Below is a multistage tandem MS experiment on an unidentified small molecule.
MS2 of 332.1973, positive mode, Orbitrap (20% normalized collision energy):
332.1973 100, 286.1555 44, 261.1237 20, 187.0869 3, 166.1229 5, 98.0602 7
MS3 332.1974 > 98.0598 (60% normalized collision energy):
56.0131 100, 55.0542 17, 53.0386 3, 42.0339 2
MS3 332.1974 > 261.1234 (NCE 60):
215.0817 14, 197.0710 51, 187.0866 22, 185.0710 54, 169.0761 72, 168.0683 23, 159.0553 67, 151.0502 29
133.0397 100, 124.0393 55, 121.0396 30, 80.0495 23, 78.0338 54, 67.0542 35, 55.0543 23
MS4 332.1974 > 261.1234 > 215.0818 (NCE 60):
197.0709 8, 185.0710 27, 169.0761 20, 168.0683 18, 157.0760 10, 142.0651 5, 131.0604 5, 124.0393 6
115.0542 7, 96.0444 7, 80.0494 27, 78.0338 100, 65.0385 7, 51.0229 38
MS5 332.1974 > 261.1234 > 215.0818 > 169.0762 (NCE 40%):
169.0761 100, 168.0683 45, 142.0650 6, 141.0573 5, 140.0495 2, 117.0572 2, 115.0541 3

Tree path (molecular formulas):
C18H26N3O3+ -(C13H18N2O2)-> C5H8NO+
C18H26N3O3+ -(C4H9N)-> C14H17N2O3+ -(C2H6O)-> C12H11N2O2+ -(CH2O2)-> C11H9N2+
{"adduct": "[M+H]+", "formula": "C18H25N3O3", "smiles": "CCOC(=O)c1cccnc1N1CCC(C(=O)N2CCCC2)CC1"}
